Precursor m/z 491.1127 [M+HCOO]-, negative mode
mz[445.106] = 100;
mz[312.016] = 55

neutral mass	446.1146
candidate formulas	C24H19ClN4O3 (-0.2 ppm), C15H23N6O6PS (+1.7 ppm), C20H25F2O5PS (+3.7 ppm); 163 CHNOPSFCl formulas within 5 ppm
formula	C24H19ClN4O3
fragments	445.106 C24H18ClN4O3-
rdbe	17
smiles	O=C(Cn1cccc(-c2nc(-c3ccc(Cl)cc3)no2)c1=O)N1CCCc2ccccc21
instrument	Orbitrap ID-X
collision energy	20% (normalized)
